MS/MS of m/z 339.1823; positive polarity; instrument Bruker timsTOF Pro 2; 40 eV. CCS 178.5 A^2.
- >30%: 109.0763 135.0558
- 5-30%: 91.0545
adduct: [M+H]+
formula: C19H22N4O2
fragments: 135.0558 C7H7N2O+; 109.0763 C6H9N2+; 91.0545 C7H7+
smiles: Cc1cc(NC(=O)NCC2CC(=O)N(Cc3ccccc3)C2)ccn1
